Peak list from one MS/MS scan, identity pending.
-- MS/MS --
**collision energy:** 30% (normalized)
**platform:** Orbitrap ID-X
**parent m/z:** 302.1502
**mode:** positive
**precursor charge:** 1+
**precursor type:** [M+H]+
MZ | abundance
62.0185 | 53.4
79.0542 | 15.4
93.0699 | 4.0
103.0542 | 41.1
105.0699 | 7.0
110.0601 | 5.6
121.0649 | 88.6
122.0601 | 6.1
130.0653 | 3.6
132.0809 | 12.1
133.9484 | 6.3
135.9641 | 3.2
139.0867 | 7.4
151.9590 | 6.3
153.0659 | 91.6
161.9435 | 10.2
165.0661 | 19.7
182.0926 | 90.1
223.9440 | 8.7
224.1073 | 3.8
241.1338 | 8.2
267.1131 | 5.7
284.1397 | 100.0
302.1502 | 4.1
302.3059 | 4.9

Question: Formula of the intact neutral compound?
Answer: C16H19N3O3
Question: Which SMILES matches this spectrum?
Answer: C1C(c2cc(=O)[nH]c(=O)[nH]2)CCN1CC(O)c1ccccc1
